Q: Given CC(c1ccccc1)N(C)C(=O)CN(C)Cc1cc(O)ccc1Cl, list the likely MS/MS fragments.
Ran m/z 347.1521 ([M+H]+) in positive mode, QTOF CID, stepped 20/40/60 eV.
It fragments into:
**big peaks [30-100%]** 141.010 / 184.053
**mid-size peaks [5-30%]** 77.039 / 105.070 / 243.090 / 347.152
**small peaks [0-5%]** 79.055 / 103.055 / 113.016
Collision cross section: 181.1
